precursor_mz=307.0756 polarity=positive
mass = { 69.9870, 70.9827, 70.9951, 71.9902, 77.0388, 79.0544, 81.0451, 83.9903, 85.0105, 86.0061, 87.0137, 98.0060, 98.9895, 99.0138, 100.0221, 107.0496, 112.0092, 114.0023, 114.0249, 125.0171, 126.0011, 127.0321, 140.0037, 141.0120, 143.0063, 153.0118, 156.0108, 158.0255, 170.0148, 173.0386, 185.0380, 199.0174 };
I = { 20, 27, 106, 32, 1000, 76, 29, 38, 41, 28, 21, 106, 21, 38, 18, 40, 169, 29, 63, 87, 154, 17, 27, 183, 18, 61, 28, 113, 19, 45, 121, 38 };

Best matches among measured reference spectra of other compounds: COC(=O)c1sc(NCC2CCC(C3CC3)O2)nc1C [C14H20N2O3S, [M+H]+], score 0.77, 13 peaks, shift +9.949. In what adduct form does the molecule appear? [M+H]+. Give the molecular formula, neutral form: C14H14N2O4S. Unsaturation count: 9. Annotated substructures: ester; amide; methoxy; benzene ring; thiazole. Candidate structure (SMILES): COC(=O)c1sc(NC(=O)COc2ccccc2)nc1C. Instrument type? Bruker timsTOF Pro 2. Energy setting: 60 eV. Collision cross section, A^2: 172.4.
